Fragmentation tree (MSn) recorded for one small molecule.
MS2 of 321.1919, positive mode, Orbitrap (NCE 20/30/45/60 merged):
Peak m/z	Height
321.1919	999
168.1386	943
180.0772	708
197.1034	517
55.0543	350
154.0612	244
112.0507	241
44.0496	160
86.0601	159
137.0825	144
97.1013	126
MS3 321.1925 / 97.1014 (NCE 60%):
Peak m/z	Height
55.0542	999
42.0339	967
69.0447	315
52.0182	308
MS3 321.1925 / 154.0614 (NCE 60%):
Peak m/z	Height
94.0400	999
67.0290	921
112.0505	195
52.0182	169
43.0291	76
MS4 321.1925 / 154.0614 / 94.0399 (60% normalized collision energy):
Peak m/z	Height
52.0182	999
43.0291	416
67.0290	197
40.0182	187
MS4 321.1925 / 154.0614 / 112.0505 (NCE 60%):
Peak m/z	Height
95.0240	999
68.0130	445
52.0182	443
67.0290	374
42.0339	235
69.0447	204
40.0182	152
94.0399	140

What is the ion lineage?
C16H25N4O3+, minus C9H12N4O3 gives C7H13+
C16H25N4O3+, minus C10H17NO gives C6H8N3O2+, minus C2H4O2 gives C4H4N3+
C16H25N4O3+, minus C10H17NO gives C6H8N3O2+, minus C2H2O gives C4H6N3O+
1. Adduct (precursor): [M+H]+
2. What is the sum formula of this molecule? C16H24N4O3
3. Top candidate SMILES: COC(=O)c1nccc(NCCNC(=O)CC2CCCCC2)n1
